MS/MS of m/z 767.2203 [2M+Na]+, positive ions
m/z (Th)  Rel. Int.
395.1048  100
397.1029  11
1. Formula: C19H18ClFN4O
2. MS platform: Bruker timsTOF Pro 2
3. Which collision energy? 40 eV
4. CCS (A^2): 263.2
